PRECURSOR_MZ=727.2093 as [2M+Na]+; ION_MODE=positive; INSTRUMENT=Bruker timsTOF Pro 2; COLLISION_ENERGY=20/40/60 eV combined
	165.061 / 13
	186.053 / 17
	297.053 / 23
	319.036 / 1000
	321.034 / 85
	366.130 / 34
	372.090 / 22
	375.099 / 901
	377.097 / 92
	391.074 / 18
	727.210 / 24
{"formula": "C16H20N2O5S", "fragments": "375.099 C16H20N2NaO5S+", "smiles": "COc1cc(OC)cc(-c2nnc(SCC(=O)OC(C)(C)C)o2)c1", "name": "tert-butyl 2-{[5-(3,5-dimethoxyphenyl)-1,3,4-oxadiazol-2-yl]sulfanyl}acetate"}
